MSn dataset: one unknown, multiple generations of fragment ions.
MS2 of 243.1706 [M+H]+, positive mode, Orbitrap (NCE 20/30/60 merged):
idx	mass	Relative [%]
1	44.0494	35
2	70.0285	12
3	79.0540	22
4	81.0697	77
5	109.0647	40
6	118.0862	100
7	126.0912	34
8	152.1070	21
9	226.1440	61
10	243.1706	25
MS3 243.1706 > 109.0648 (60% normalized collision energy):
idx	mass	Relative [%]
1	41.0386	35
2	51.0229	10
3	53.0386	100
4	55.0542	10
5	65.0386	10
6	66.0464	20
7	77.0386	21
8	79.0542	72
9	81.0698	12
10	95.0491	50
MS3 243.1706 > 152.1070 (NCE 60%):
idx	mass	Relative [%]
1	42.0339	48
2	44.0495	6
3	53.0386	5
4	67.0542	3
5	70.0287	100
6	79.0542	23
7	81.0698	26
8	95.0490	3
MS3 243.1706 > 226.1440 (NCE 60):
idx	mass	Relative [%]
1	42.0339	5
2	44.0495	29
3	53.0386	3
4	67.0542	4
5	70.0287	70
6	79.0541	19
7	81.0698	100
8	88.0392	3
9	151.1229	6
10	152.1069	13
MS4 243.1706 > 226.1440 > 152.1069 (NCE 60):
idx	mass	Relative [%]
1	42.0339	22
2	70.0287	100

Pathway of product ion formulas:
C12H23N2O3+ -(C5H14N2O2)-> C7H9O+
C12H23N2O3+ -(C3H9NO2)-> C9H14NO+
C12H23N2O3+ -(H3N)-> C12H20NO3+ -(C3H6O2)-> C9H14NO+
Question: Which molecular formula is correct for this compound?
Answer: C12H22N2O3
Question: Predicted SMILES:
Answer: CCOC(=O)C(C)NC(=O)C1CCCC1CN
